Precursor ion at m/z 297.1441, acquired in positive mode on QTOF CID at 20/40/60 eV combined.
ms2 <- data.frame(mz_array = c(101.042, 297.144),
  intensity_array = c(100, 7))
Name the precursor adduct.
[M+H]+
So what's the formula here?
C15H21FN2OS
Assigned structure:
NC(=O)C(CNC1CCCSC1)Cc1ccc(F)cc1
